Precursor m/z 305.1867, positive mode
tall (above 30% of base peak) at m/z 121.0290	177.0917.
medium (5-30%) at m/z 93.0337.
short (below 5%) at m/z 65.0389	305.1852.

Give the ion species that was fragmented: [M+H]+. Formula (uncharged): C17H24N2O3. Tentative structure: CC(C)COc1ccc(C(=O)N2CCC(C(N)=O)CC2)cc1. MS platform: Bruker timsTOF Pro 2. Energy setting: 20/40/60 eV combined. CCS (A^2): 180.3.
